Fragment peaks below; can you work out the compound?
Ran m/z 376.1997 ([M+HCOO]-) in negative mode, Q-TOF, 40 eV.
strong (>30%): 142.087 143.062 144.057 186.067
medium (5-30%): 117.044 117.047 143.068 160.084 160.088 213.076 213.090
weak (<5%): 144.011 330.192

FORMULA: C17H25N5O2
SMILES: CC(C)CC(CO)NC(=O)NC(C)c1cccc(-n2cncn2)c1
